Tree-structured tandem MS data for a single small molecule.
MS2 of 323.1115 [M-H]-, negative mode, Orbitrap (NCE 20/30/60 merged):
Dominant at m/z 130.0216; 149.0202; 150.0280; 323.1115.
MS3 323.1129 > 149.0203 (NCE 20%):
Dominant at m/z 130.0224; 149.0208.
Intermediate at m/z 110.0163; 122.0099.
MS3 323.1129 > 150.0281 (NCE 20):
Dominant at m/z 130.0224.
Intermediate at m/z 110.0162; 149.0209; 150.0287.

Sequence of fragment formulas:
C15H14F3N4O- -(C11H11NO)-> C4H3F3N3-
Neutral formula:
C15H15F3N4O
SMILES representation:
Nc1cn(Cc2ccc(C(=O)NC3CC3)cc2)nc1C(F)(F)F
